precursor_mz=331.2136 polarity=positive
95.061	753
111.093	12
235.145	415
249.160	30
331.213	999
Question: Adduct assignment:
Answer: [M+H]+
Question: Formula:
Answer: C18H26N4O2
Question: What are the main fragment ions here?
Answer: 235.145 C13H19N2O2+, 95.061 C5H7N2+
Question: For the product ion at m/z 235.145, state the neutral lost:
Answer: C5H8N2
Question: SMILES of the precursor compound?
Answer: COc1ccccc1OCCN1CCN(Cc2cnn(C)c2)CC1
Question: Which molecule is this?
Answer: 1-[2-(2-methoxyphenoxy)ethyl]-4-[(1-methyl-1H-pyrazol-4-yl)methyl]piperazine
Question: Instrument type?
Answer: Bruker timsTOF Pro 2
Question: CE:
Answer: 20 eV
Question: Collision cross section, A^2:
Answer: 179.7
